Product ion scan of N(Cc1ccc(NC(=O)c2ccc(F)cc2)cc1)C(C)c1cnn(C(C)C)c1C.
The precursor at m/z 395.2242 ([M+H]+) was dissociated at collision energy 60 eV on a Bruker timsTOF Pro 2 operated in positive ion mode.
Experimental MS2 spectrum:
68.048;2 82.065;3 83.060;22 95.030;12 106.064;3 106.067;2 107.051;3 109.076;100 111.093;3 123.024;90
Collision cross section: 192.1
